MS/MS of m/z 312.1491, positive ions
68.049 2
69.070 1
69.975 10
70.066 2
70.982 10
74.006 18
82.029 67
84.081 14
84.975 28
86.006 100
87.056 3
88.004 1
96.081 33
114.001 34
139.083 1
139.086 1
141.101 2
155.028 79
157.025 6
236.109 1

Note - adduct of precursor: [M+H]+
Which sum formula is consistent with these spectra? C13H21N5O2S
Structure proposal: C1CC(NC(=O)c2c(C)nsc2NC)CCN1CC(N)=O
Instrument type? Bruker timsTOF Pro 2
Collision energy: 60 eV
CCS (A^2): 174.2
